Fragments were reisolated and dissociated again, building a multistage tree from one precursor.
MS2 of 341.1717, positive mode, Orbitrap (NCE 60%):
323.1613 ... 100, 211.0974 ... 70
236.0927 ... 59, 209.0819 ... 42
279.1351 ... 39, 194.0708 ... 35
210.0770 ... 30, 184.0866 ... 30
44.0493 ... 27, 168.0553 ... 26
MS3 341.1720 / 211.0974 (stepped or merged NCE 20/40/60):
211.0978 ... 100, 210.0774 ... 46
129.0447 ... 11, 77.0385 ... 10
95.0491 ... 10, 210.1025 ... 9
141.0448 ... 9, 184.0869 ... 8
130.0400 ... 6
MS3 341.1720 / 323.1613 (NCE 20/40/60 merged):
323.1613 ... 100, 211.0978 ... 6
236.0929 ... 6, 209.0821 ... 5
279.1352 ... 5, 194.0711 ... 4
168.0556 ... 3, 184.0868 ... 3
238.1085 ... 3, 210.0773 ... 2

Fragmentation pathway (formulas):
C17H21N6O2+, minus H2O gives C17H19N6O+
{"adduct": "[M+H]+", "formula": "C17H20N6O2", "smiles": "OCCNc1nc(N2CCOCC2)c2cnn(-c3ccccc3)c2n1"}
